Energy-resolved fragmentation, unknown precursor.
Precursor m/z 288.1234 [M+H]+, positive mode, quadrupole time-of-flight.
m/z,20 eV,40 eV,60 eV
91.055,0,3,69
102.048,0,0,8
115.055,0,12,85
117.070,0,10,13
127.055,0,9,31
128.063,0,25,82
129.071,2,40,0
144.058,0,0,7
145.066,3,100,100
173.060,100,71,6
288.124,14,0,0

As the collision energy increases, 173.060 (C11H9O2+) gives way to 145.066 (C10H9O+) as the dominant ion.
Question: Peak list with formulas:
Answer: 173.060 C11H9O2+; 145.066 C10H9O+; 129.071 C10H9+; 128.063 C10H8+; 127.055 C10H7+; 117.070 C9H9+; 115.055 C9H7+; 91.055 C7H7+
Question: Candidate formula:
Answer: C16H17NO4
Question: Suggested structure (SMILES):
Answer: Cc1ccc2c(c1)C=C(C(=O)N1CCC(C(=O)O)C1)CO2
Question: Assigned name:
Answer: 1-(6-methyl-2H-chromene-3-carbonyl)pyrrolidine-3-carboxylic acid
